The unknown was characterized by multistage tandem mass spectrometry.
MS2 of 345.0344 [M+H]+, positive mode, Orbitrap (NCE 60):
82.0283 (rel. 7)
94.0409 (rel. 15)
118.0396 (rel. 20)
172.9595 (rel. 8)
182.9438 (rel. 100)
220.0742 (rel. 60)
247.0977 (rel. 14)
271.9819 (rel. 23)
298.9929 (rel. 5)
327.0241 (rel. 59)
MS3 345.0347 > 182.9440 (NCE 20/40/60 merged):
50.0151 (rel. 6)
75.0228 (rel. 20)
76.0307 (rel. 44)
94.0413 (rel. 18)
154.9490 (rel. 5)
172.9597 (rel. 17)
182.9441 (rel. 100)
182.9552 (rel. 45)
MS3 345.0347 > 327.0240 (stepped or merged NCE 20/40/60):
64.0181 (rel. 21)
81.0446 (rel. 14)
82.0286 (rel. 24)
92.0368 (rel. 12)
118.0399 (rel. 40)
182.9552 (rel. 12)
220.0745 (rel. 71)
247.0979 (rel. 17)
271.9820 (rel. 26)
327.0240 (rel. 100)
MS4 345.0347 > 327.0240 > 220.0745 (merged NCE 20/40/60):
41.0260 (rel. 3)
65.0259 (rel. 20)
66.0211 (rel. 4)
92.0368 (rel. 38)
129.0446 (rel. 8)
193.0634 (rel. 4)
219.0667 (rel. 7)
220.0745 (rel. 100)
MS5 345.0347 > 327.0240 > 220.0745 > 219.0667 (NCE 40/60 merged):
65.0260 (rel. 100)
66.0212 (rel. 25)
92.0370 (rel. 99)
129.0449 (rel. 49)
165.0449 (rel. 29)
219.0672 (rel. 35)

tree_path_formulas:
C15H14BrN4O+ -(C8H10N4)-> C7H4BrO+
C15H14BrN4O+ -(H2O)-> C15H12BrN4+ -(C2H4Br)-> C13H8N4+ -(H)-> C13H7N4+
Q: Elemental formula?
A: C15H13BrN4O
Q: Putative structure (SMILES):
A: n1c(CC)nn2cccc(NC(=O)c3ccccc3Br)c12
Q: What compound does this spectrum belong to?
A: 2-BROMO-N-{2-ETHYL-[1,2,4]TRIAZOLO[1,5-A]PYRIDIN-8-YL}BENZAMIDE
